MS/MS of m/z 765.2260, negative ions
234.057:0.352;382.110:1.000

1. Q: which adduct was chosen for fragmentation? [2M-H]-
2. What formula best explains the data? C21H18FNO5
3. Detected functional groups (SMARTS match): carboxylic acid, amide, benzene ring, furan, aryl fluoride
4. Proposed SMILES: O=C(NCC(C(=O)O)c1ccccc1)c1ccc(COc2ccc(F)cc2)o1
5. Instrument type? Bruker timsTOF Pro 2
6. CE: 20 eV
7. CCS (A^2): 268.6
